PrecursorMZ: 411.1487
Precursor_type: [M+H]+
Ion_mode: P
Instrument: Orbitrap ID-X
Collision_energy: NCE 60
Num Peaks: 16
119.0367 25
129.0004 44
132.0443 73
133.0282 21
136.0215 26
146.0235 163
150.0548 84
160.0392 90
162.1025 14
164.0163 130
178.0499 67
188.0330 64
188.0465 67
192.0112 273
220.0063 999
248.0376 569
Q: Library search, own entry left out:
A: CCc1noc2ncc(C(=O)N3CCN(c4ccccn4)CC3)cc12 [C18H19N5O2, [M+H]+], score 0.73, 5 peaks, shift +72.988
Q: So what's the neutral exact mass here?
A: 410.1413
Q: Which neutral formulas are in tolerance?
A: C21H22N4O3S (+0.4 ppm), C18H23FN4O4S (-2.4 ppm), C23H23ClF4 (-2.5 ppm), C20H26O7S (+3.7 ppm); 90 CHNOPSFCl formulas within 5 ppm
Q: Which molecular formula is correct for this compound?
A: C21H22N4O3S
Q: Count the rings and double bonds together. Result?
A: 13
Q: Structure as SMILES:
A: O=C(Nc1cccc(C(=O)N2CCN(c3ccccn3)CC2)c1)C1=CSCCO1
Q: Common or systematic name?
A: N-{3-[4-(PYRIDIN-2-YL)PIPERAZINE-1-CARBONYL]PHENYL}-5,6-DIHYDRO-1,4-OXATHIINE-2-CARBOXAMIDE
